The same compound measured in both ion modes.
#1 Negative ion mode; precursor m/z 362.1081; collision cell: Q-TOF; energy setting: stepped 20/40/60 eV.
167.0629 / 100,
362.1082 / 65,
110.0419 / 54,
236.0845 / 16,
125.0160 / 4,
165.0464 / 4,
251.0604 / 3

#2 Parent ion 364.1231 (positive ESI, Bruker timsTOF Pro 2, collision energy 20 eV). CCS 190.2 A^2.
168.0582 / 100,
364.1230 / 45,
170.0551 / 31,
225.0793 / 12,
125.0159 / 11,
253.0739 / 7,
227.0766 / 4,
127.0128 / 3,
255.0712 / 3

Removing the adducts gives 363.1154 from 362.1081 as [M-H]-; 363.1158 from 364.1231 as [M+H]+.
Q: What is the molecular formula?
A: C18H19ClFN3O2
Q: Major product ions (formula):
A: from the [M-H]- precursor, 167.0629 C8H8FN2O-, 165.0464 C8H6FN2O-, 125.0160 C7H6Cl-, 110.0419 C6H5FN-
Q: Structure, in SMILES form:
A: CN(CC(=O)NCC(=O)Nc1ccc(F)cc1)Cc1ccccc1Cl
Q: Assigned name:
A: 2-{[(2-chlorophenyl)methyl](methyl)amino}-N-{[(4-fluorophenyl)carbamoyl]methyl}acetamide
